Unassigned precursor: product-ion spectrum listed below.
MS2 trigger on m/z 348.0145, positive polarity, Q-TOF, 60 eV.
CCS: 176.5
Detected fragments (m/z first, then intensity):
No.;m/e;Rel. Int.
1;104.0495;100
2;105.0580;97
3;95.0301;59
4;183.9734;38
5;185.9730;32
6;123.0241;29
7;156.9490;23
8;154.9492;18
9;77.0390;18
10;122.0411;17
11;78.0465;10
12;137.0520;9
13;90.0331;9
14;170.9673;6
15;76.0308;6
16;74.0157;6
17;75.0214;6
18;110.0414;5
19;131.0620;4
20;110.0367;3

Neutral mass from [M+H]+: 348.0145 - 1.0073 = 347.0072 Da.
Allowing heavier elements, C15H11BrFN3O fits at +0.8 ppm (RDBE 11).
So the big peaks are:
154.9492 C6H4Br+, loss of C9H8FN3O
137.0520 C7H6FN2+, loss of C8H6BrNO
104.0495 C7H6N+, loss of C8H6BrFN2O
95.0301 C6H4F+, loss of C9H8BrN3O
90.0331 C6H4N+, loss of C9H8BrFN2O
77.0390 C6H5+, loss of C9H7BrFN3O; phenyl
Best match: Fc1cccc(-c2nnc(CNc3ccc(Br)cc3)o2)c1 [C15H11BrFN3O]
